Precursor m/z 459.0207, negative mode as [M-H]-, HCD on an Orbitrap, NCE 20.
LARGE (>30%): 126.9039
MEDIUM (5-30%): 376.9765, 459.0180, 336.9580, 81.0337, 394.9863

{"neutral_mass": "460.0284", "formula": "C20H17IN2O3", "fragments": "376.9765 C15H10IN2O2-; 336.9580 C13H8INO2-; 126.9039 I-; 81.0337 C5H5O-", "diagnostic_ions": "126.9039 = iodide", "smiles": "c1(C2Nc3ccc(I)cc3C(=O)N2c2ccc(OC)cc2)ccc(C)o1"}
